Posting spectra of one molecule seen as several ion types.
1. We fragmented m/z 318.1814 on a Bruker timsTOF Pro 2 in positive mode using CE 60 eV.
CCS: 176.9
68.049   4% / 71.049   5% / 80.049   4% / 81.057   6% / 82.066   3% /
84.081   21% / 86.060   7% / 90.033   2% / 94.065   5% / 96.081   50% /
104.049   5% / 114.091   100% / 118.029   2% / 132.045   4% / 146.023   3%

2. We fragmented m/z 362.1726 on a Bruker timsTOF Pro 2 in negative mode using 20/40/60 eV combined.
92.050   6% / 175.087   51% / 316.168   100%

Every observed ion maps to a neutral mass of 317.1741 from 318.1814 as [M+H]+, 317.1744 from 362.1726 as [M+HCOO]-.
FORMULA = C17H23N3O3
FRAGMENTS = from the [M+H]+ precursor, 114.091 C6H12NO+; 96.081 C6H10N+; 86.060 C4H8NO+; 84.081 C5H10N+; 81.057 C5H7N+
SMILES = O=C(CN1CCCC(O)C1)Nc1cccc(C(=O)NC2CC2)c1
